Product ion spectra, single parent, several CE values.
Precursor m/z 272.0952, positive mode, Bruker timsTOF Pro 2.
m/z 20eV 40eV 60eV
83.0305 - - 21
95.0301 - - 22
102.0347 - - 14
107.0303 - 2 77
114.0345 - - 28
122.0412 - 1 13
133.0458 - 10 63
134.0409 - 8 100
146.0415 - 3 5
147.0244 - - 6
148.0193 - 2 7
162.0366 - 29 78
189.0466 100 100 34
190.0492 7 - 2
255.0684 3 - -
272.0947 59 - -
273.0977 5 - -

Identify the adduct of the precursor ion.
[M+H]+
Chemical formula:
C13H10FN5O
Proposed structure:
O=C(Nc1cn[nH]c1)c1c[nH]nc1-c1ccccc1F
What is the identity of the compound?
3-(2-fluorophenyl)-N-(1H-pyrazol-4-yl)-1H-pyrazole-4-carboxamide
